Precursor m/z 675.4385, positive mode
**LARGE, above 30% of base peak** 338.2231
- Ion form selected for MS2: [2M+H]+
- Determine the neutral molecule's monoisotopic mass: 337.2154
- Suggest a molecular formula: C21H27N3O
- Which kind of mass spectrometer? Bruker timsTOF Pro 2
- Collision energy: 20 eV
- CCS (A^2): 260.2
